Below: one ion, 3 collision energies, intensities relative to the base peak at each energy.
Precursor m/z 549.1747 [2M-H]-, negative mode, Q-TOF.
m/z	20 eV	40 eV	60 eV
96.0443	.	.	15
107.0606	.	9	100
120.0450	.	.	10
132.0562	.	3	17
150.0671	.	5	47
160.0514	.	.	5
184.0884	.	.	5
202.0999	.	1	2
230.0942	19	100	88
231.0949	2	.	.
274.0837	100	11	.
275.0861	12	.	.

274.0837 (C13H12N3O4-) rules the low-energy spectrum, and 107.0606 (C6H7N2-) rules the high-energy one.
1. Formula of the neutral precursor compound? C13H13N3O4
2. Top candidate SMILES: O=C(NCc1ccc(C(=O)O)o1)c1cc(C2CC2)[nH]n1
3. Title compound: 5-{[(5-cyclopropyl-1H-pyrazol-3-yl)formamido]methyl}furan-2-carboxylic acid
